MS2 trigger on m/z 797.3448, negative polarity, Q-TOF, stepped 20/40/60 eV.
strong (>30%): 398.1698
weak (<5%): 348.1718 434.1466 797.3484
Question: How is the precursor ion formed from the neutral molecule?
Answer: [2M-H]-
Question: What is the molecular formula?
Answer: C22H23F2N3O2
Question: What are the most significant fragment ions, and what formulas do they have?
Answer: 348.1718 C21H22N3O2-
Question: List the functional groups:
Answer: amide, benzene ring, pyridine
Question: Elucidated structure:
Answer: O=C(Nc1ccncc1)c1ccc(CNC(=O)C2CCCC3(C2)CC3(F)F)cc1
